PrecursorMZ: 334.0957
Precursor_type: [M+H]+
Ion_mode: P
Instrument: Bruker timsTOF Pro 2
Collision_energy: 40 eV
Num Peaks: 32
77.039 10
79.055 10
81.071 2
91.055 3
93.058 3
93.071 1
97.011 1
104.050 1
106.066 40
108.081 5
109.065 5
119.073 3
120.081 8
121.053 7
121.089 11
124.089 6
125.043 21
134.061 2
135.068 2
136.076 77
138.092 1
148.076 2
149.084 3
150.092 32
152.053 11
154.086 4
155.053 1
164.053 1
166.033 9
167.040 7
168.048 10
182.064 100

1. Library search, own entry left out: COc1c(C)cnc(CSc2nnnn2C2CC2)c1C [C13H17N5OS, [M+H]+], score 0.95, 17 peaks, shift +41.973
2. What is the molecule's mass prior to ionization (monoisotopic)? 333.0871
3. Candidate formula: C12H14F3N5OS
4. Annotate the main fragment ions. 182.064 C9H12NOS+, 150.092 C9H12NO+, 136.076 C8H10NO+
5. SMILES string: S(Cc1ncc(C)c(OC)c1C)c1nnnn1CC(F)(F)F
6. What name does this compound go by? 4-methoxy-3,5-dimethyl-2-({[1-(2,2,2-trifluoroethyl)-1H-1,2,3,4-tetrazol-5-yl]sulfanyl}methyl)pyridine
